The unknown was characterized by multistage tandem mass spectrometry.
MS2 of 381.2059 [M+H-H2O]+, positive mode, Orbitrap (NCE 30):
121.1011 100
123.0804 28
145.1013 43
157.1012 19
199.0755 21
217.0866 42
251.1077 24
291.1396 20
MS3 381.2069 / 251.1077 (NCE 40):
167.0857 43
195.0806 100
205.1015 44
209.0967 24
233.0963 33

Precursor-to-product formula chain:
C24H29O4+, minus C7H14O2 gives C17H15O2+
{"formula": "C24H30O5", "class": "Lipids and lipid-like molecules > Fatty Acyls > Fatty alcohols", "smiles": "CC#CCC(C)C(O)C=CC1C(O)CC2Oc3c(CCCC(=O)O)cccc3C21", "name": "beraprost"}
